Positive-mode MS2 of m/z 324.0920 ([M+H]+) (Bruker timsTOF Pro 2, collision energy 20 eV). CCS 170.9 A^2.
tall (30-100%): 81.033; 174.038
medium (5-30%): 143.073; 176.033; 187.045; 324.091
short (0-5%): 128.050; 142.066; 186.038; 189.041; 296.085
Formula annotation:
C16H13N5OS
Identify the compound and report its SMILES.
c12ccccc1ccc(CSc1nnnn1Cc1ccco1)n2
